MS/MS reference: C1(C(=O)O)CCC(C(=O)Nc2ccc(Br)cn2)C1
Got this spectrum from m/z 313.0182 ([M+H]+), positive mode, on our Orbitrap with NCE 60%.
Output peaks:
65.0382 | 2 / 67.0539 | 100 / 94.0522 | 8 / 95.0488 | 12 / 113.0593 | 2 / 155.9440 | 2 / 172.9706 | 99 / 173.9546 | 19 / 182.9550 | 5 / 198.9498 | 18 / 200.9655 | 2 / 249.0018 | 8
